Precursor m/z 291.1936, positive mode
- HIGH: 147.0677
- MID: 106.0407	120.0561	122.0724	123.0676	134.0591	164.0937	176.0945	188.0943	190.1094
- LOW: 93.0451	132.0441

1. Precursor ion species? [M+H]+
2. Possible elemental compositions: C11H23FN6O2 (-1.1 ppm), C14H22N6O (+2.8 ppm), C16H28F2S (-5.7 ppm), C11H26N6OS (-8.8 ppm); 13 CHNOPSFCl formulas within 10 ppm
3. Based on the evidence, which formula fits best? C14H22N6O
4. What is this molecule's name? 1-{1,6-dimethyl-1H-pyrazolo[3,4-d]pyrimidin-4-yl}-2-(2-methoxyethyl)piperazine
5. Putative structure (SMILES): COCCC1CNCCN1c1nc(C)nc2c1cnn2C
6. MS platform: Bruker timsTOF Pro 2
7. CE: 60 eV
8. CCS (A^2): 165.2
